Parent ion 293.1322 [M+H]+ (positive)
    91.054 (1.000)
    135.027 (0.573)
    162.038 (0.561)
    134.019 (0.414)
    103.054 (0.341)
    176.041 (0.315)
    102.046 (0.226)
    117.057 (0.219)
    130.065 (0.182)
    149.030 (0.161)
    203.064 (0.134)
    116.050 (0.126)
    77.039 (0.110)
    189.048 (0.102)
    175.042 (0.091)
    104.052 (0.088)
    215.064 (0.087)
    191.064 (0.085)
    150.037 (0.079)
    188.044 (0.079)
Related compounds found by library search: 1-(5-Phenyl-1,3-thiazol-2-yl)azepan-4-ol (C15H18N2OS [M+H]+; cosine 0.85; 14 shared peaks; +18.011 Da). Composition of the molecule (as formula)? C15H20N2O2S. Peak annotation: 215.064 C12H11N2S+, 203.064 C11H11N2S+, 191.064 C10H11N2S+, 189.048 C10H9N2S+, 176.041 C9H8N2S+, 162.038 C9H8NS+, 77.039 C6H5+. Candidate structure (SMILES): c1nc(N(C)CC(C)(CO)CO)sc1-c1ccccc1. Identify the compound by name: 2-methyl-2-{[methyl(5-phenyl-1,3-thiazol-2-yl)amino]methyl}propane-1,3-diol. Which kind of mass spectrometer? Bruker timsTOF Pro 2. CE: 60 eV. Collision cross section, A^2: 167.3.
